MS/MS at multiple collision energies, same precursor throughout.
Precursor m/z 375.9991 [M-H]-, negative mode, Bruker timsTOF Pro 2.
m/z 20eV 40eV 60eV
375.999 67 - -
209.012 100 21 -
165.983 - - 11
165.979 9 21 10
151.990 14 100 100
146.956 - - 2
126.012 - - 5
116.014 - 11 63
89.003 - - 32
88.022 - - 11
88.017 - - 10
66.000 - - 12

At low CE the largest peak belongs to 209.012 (C9H6ClN2O2-); by high CE, 151.990 (C7H3ClNO-) is largest.
Formula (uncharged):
C16H12ClN3O2S2
Structure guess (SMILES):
CNC(=O)c1ccc(NC(=O)c2cnc(-c3ccsc3)s2)c(Cl)c1
